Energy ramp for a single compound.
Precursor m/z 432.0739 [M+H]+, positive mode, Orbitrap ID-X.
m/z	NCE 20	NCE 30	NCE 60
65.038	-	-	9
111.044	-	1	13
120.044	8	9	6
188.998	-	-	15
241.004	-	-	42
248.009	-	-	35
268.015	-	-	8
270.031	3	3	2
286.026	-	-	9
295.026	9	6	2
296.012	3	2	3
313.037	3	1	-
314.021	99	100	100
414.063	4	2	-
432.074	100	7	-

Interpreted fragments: 248.009 C11H4F2N3S+
Assigned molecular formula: C19H12F3N5O2S
Structure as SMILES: FC(F)(F)c1cc(-c2cccs2)nc2cc(C(=O)NN=Cc3cccc(O)c3)nn12
